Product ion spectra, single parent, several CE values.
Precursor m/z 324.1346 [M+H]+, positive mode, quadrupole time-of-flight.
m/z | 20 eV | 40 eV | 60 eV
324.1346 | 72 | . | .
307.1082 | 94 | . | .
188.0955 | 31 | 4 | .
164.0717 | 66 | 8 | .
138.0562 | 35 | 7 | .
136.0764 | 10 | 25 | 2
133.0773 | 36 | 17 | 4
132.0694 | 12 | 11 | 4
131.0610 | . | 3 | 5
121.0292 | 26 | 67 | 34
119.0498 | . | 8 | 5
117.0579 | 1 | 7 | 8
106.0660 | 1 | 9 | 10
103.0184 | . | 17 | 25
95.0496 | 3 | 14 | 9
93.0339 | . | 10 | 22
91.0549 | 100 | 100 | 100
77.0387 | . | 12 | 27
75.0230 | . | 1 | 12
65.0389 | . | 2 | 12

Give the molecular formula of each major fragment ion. 307.1082 C18H15N2O3+, 188.0955 C11H12N2O+, 164.0717 C9H10NO2+, 138.0562 C7H8NO2+, 136.0764 C8H10NO+, 133.0773 C8H9N2+, 132.0694 C8H8N2+, 121.0292 C7H5O2+
What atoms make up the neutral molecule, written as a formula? C18H17N3O3
Compound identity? 4-[1-(3-benzyl-1,2,4-oxadiazol-5-yl)ethoxy]benzamide
2D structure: c1ccccc1Cc1noc(C(C)Oc2ccc(C(N)=O)cc2)n1
